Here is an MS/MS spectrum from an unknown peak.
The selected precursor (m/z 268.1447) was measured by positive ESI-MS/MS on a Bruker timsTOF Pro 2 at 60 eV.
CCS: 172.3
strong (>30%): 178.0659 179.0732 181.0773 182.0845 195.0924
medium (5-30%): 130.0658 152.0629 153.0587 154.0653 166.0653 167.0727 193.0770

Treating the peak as [M+H]+ leaves a neutral of 268.1447 - 1.0073 = 267.1374 Da.
The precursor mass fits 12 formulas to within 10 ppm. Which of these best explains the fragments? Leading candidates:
C16H17N3O +1.0 ppm, 100%
C8H21N5O3S +3.4 ppm, 97%
C14H22NO2P -5.2 ppm, 53%
C9H14FN9 +6.8 ppm, 100%
Equally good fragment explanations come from C16H17N3O and C9H14FN9. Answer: C16H17N3O, with +1.0 ppm error and RDBE 10.
Going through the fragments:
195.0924 C13H11N2+, loss of C3H7NO
193.0770 C13H9N2+, loss of C3H9NO
182.0845 C12H10N2+, loss of C4H8NO
181.0773 C12H9N2+, loss of C4H9NO
179.0732 C13H9N+, loss of C3H9N2O
178.0659 C13H8N+, loss of C3H10N2O
167.0727 C12H9N+, loss of C4H9N2O
166.0653 C12H8N+, loss of C4H10N2O
Matched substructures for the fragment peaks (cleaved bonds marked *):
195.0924 *Cn1c2ccccc2c2cc(N*)ccc21
193.0770 *Cn1c2ccccc2c2cc(N*)ccc21
182.0845 *Nc1ccc2c(c1)c1ccccc1n2*
181.0773 *Nc1ccc2c(c1)c1ccccc1n2*
Final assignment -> 2-amino-N-(9-ethyl-9H-carbazol-3-yl)acetamide, C16H17N3O, CCn1c2ccccc2c2cc(NC(=O)CN)ccc21
